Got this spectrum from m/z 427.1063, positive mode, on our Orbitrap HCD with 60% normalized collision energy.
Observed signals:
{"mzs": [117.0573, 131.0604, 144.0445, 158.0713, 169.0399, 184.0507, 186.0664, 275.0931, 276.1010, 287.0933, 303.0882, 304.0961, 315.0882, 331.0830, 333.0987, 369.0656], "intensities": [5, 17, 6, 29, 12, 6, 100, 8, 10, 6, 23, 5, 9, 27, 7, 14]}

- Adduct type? [M+H]+
- If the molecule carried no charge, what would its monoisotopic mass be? 426.0998
- Formula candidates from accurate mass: C23H23ClN2S2 (-0.2 ppm), C18H26ClF2O3PS (-1.6 ppm), C20H18N4O5S (-1.8 ppm), C19H26Cl2F2O2S (-2.0 ppm), C11H18F4N4O9 (-4.6 ppm); 137 CHNOPSFCl formulas within 5 ppm
- Formula: C20H18N4O5S
- Main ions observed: 369.0656 C17H13N4O4S+, 331.0830 C18H11N4O3+, 303.0882 C17H11N4O2+
- Annotated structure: COc1cccc(-c2nc3c(c(S(C)(=O)=O)nn3-c3ccccc3)c(=O)[nH]2)c1OC
